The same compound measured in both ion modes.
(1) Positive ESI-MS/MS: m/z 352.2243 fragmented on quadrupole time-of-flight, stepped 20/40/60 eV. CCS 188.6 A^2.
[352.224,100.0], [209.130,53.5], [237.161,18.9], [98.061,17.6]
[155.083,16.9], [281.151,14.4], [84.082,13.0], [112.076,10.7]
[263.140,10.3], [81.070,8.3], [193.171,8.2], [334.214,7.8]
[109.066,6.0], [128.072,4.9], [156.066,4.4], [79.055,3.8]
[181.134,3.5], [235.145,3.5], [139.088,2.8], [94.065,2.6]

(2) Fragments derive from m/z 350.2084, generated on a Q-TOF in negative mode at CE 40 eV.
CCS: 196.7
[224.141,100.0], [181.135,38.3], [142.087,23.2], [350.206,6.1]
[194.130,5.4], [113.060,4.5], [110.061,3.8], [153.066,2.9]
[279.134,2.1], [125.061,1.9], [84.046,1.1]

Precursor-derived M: 351.2170 from 352.2243 as [M+H]+, 351.2157 from 350.2084 as [M-H]-.
Q: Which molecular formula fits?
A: C18H29N3O4
Q: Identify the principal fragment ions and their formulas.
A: from the [M+H]+ precursor, 281.151 C14H21N2O4+; 237.161 C13H21N2O2+; 209.130 C11H17N2O2+; 155.083 C7H11N2O2+; 98.061 C5H8NO+
Q: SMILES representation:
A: O=C(O)C(CNC(=O)C1CCCN(C(=O)N2CCCC2)C1)CC1CC1
Q: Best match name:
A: 2-(cyclopropylmethyl)-3-{[1-(pyrrolidine-1-carbonyl)piperidin-3-yl]formamido}propanoic acid
